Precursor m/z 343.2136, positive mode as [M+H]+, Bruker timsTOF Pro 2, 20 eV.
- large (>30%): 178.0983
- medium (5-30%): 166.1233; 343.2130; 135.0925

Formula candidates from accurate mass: C10H28FN8O2P (+1.9 ppm), C19H26N4O2 (+2.2 ppm), C9H27FN10OS (-3.2 ppm), C11H30N6O4S (+4.1 ppm), C13H31ClN4O4 (+8.6 ppm); 33 CHNOPSFCl formulas within 10 ppm. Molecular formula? C19H26N4O2. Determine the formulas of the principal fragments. 178.0983 C9H12N3O+, 166.1233 C10H16NO+, 135.0925 C8H11N2+. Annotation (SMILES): COc1ccccc1CCN(C)C(=O)NCc1cn2c(n1)CCCC2. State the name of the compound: 3-({5H,6H,7H,8H-imidazo[1,2-a]pyridin-2-yl}methyl)-1-[2-(2-methoxyphenyl)ethyl]-1-methylurea.
